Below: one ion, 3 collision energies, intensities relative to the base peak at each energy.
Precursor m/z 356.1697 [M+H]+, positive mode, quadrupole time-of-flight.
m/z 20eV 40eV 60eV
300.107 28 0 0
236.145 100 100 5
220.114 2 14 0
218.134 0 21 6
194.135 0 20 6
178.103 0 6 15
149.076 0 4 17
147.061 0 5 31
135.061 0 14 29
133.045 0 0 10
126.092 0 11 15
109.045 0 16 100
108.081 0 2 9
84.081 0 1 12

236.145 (C14H19FNO+) is most intense at low collision energy but is overtaken by 109.045 (C7H6F+) at high collision energy.
FRAGMENTS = 300.107 C14H19FNO3S+; 236.145 C14H19FNO+; 220.114 C13H15FNO+; 218.134 C14H17FN+; 194.135 C12H17FN+; 178.103 C11H13FN+; 149.076 C10H10F+; 147.061 C10H8F+
FORMULA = C18H26FNO3S
SMILES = CC(C)(C)S(=O)(=O)CC(=O)N1CCC(Cc2cccc(F)c2)CC1
NAME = 1-{4-[(3-fluorophenyl)methyl]piperidin-1-yl}-2-(2-methylpropane-2-sulfonyl)ethan-1-one
